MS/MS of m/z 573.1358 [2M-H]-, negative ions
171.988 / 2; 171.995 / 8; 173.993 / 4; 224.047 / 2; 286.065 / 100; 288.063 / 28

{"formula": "C13H15ClFNO3", "rdbe": "6", "groups": "carboxylic acid; amide; benzene ring; aryl fluoride; aryl chloride", "smiles": "CCC(C)(CC(=O)O)NC(=O)c1ccc(Cl)cc1F", "instrument": "Bruker timsTOF Pro 2", "collision_energy": "40 eV", "ccs": "235.7"}
